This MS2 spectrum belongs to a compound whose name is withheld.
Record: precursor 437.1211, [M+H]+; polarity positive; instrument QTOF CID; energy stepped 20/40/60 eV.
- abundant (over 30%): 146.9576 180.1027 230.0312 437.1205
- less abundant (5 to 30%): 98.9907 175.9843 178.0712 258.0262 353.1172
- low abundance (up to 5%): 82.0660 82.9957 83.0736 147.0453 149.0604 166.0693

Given [M+H]+, one obtains M = 437.1211 - 1.0073 = 436.1138 Da.
278 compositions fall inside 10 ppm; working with C20H24N2O5S2 (+2.7 ppm; RDBE 10).
Fragment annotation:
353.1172 C16H21N2O5S+, loss of C4H4S
258.0262 C10H12NO3S2+, loss of C10H13NO2
230.0312 C9H12NO2S2+, loss of C11H13NO3
180.1027 C10H14NO2+, loss of C10H11NO3S2
175.9843 C5H6NO2S2+, loss of C15H19NO3
146.9576 C4H3O2S2+, loss of C16H22N2O3
Substructures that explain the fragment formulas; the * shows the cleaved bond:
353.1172 *S(=O)(=O)N1CCCC(C(=O)N(C)CC2COc3ccccc3O2)C1
258.0262 *C(=O)C1CCCN(S(=O)(=O)c2cccs2)C1
230.0312 *C1CCCN(S(=O)(=O)c2cccs2)C1
180.1027 *N(C)CC1COc2ccccc2O1
In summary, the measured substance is CN(CC1COc2ccccc2O1)C(=O)C1CCCN(S(=O)(=O)c2cccs2)C1, of composition C20H24N2O5S2.
